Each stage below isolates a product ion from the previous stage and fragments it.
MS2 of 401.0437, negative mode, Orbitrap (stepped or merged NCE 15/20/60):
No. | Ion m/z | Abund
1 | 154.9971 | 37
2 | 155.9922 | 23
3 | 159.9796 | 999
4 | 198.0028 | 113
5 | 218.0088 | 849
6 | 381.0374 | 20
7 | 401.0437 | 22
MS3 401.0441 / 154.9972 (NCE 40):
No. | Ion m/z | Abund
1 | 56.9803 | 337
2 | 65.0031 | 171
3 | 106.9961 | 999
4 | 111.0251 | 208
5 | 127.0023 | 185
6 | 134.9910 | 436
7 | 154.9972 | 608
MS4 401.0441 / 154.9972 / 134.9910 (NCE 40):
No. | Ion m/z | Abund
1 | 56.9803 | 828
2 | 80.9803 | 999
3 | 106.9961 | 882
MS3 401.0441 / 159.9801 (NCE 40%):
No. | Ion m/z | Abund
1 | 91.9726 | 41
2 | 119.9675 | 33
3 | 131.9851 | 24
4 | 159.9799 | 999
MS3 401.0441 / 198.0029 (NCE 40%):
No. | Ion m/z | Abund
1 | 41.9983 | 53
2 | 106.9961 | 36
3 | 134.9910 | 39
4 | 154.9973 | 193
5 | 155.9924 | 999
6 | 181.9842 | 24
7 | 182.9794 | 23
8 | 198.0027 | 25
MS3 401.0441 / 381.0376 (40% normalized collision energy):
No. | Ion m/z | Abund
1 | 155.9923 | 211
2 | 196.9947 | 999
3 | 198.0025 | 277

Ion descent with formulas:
C16H15F2N2O4S2-, minus C9H11FN2O3S gives C7H4FOS-, minus FH gives C7H3OS-
C16H15F2N2O4S2-, minus C10H13N2O3S gives C6H2F2OS-
C16H15F2N2O4S2-, minus C8H10FNO2S gives C8H5FNO2S-
C16H15F2N2O4S2-, minus FH gives C16H14FN2O4S2-
Adduct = [M-H]-
Formula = C16H16F2N2O4S2
Smiles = NC(=O)COc1c(F)cc(SCCNS(=O)(=O)c2ccccc2)cc1F
Name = PEPA
